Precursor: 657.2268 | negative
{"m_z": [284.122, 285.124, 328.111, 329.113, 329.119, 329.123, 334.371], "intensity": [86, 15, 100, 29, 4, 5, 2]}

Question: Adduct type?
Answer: [2M-H]-
Question: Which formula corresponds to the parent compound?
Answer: C17H16FN3O3
Question: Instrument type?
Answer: Bruker timsTOF Pro 2
Question: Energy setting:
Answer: 40 eV
Question: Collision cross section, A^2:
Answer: 254.2
